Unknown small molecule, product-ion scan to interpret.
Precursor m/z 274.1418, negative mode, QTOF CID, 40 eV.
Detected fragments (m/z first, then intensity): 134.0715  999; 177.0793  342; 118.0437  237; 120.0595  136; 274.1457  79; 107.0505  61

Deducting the [M-H]- adduct from the precursor gives 274.1418 + 1.0073 = 275.1491 Da.
Formula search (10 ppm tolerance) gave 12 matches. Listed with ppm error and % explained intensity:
C12H25N3S2 +0.3 ppm, 44%
C12H17N7O -1.4 ppm, 100%
C9H18FN7O2 -5.5 ppm, 100%
C10H22N5O2P -7.4 ppm, 100%
C12H22FN3OS +8.4 ppm, 81%
Tie-break: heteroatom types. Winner C12H17N7O (-1.4 ppm, RDBE 8); runner-up C9H18FN7O2 needs more element kinds.
Consistent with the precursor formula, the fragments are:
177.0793 C8H9N4O-, loss of C4H7N3
134.0715 C7H8N3-, loss of C5H8N4O
Record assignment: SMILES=CCn1ncc(C(=O)N2CCCCC2c2nc[nH]n2)n1; formula=C12H17N7O
